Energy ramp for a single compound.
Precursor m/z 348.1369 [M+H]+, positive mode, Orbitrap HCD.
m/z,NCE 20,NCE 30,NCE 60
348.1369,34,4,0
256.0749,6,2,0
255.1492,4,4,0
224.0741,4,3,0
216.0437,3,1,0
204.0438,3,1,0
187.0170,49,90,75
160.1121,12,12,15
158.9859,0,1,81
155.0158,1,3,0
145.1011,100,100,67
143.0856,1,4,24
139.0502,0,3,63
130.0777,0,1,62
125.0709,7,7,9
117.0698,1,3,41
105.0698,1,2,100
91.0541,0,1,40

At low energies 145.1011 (C11H13+) dominates the spectrum; 105.0698 (C8H9+) does so at high energies.
fragments	187.0170 C6H7N2O3S+, 160.1121 C11H14N+, 158.9859 C4H3N2O3S+, 145.1011 C11H13+, 143.0856 C11H11+, 130.0777 C10H10+, 117.0698 C9H9+, 105.0698 C8H9+
formula	C17H21N3O3S
smiles	Cc1cccc(C2CCCN2S(=O)(=O)c2cnn3c2OCCC3)c1
